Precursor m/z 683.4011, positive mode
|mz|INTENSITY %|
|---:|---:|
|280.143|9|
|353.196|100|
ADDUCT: [2M+Na]+
FORMULA: C18H26N4O2
SMILES: CCn1nc(CN2CCCC(O)(CC(=O)NC)C2)c2ccccc21
INSTRUMENT: Bruker timsTOF Pro 2
COLLISION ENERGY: 20/40/60 eV combined
CCS: 254.8
